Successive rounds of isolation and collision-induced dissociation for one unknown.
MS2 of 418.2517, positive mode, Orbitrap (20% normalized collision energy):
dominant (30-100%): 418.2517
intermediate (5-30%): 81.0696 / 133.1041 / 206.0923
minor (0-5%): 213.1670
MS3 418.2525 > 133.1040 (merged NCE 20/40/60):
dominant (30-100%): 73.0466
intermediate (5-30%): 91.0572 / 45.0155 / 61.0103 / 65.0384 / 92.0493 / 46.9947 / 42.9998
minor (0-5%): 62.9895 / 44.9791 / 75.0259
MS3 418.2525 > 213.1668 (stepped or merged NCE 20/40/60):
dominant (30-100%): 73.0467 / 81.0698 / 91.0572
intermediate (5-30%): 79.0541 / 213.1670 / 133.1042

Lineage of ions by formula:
C22H36N3O3Si+ -(C16H19N3O2)-> C6H17OSi+
C22H36N3O3Si+ -(C10H11N3O2)-> C12H25OSi+
ADDUCT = [M+H]+
FORMULA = C22H35N3O3Si
SMILES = C(C)OC(=O)c1ccc2c(c1)nc(N)n2C1CCC(O[Si](C)(C)C(C)(C)C)CC1
